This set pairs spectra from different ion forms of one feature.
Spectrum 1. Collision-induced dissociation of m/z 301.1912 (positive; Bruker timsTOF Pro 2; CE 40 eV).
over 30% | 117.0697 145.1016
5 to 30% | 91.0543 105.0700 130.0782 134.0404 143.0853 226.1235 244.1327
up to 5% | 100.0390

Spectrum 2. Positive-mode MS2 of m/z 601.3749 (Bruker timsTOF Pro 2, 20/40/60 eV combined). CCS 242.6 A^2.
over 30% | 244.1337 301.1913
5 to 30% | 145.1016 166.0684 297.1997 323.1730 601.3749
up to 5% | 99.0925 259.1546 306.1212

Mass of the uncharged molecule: 300.1839 from 301.1912 as [M+H]+; 300.1838 from 601.3749 as [2M+H]+.
{"formula": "C18H24N2O2", "fragments": "from the [M+H]+ precursor, 145.1016 C11H13+, 130.0782 C10H10+, 117.0697 C9H9+, 105.0700 C8H9+, 91.0543 C7H7+", "smiles": "CC1(C)NC(=O)CC1C(=O)N1CCCC1(C)c1ccccc1"}
